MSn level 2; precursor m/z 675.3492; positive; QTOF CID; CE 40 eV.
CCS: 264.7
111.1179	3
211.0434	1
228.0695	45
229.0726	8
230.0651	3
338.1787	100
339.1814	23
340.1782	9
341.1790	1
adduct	[2M+H]+
neutral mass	337.1712
formula	C18H27NO3S
rdbe	6
groups	amide, sulfone, benzene ring
smiles	CCS(=O)(=O)c1ccc(CC(=O)NC2C(C)CCCC2C)cc1
